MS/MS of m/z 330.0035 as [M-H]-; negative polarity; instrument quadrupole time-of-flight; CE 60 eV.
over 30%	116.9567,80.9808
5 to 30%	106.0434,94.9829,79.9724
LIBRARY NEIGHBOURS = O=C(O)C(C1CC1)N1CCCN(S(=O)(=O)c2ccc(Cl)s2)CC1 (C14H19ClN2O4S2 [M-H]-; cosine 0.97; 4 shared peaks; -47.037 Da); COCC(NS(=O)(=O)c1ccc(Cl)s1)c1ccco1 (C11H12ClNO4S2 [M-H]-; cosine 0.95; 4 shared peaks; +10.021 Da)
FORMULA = C13H14ClNO3S2
FRAGMENTS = 116.9567 C4H2ClS-, 80.9808 C4HS-, 79.9724 C4S-
SMILES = COc1ccccc1CCNS(=O)(=O)c1ccc(Cl)s1
